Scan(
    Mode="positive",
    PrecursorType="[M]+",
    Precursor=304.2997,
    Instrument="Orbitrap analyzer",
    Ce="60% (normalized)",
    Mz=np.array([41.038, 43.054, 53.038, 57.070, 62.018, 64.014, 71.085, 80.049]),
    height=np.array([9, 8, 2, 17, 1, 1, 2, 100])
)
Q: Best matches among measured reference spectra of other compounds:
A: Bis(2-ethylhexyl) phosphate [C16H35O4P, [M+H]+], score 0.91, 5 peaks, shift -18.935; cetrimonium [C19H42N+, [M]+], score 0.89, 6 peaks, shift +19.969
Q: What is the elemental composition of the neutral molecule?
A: C21H38N+
Q: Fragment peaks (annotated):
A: 80.049 C5H6N+; 57.070 C4H9+; 41.038 C3H5+
Q: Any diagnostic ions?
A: 57.070 = butyl cation
Q: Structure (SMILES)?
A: CCCCCCCCCCCCCCCC[n+]1ccccc1
Q: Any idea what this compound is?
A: Cetylpyridinium
